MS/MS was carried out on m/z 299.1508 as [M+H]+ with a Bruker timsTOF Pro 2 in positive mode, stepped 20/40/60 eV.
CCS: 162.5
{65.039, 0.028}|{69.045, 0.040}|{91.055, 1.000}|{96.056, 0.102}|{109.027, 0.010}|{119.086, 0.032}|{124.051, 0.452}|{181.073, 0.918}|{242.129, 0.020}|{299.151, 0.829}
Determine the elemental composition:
C16H18N4O2
Connectivity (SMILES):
Cn1c(=O)c2c(ncn2CCCc2ccccc2)n(C)c1=O
